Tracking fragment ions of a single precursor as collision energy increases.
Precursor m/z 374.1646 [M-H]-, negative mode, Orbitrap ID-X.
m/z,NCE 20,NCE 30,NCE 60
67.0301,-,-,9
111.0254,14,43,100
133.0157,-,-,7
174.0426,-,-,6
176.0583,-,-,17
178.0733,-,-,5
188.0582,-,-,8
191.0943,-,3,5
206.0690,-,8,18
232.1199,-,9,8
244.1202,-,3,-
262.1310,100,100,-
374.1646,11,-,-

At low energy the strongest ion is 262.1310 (C12H16N5O2-), but at high energy 111.0254 (C6H4FO-) outgrows it.
Main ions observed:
262.1310 C12H16N5O2-, 176.0583 C7H6N5O-, 111.0254 C6H4FO-
Formula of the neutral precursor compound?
C18H22FN5O3
Tentative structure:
CC(C)(C)n1ncc2c(=O)[nH]c(NCC(O)COc3ccc(F)cc3)nc21
